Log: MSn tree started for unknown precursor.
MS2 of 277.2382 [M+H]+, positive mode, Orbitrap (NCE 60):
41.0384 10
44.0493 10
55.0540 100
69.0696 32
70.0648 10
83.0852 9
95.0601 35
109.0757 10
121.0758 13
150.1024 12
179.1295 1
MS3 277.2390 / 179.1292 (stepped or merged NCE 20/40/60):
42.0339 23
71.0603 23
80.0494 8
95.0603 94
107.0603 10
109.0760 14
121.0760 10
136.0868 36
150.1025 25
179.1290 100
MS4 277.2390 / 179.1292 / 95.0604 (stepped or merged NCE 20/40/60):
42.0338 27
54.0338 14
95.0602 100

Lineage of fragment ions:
C16H29N4+, minus C7H14 gives C9H15N4+, minus C4H8N2 gives C5H7N2+
FORMULA: C16H28N4
SMILES: Cn1cc(C2CN(CCC(C)(C)C3CC3)CC2N)cn1
